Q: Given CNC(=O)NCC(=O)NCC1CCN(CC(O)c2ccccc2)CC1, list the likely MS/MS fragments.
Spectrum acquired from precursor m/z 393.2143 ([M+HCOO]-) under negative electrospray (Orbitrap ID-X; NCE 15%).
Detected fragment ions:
44.998 999
290.188 120
347.209 642
393.214 180
